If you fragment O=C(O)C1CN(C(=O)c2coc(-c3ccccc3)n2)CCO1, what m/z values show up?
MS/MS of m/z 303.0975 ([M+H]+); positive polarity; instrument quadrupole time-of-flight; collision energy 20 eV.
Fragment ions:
strong (>30%): 172.0395 [C10H6NO2+] 257.0930 [C14H13N2O3+] 303.0984 [C15H15N2O5+]
medium (5-30%): 86.0606 [C4H8NO+] 190.0504
weak (<5%): 186.0554 [C11H8NO2+]
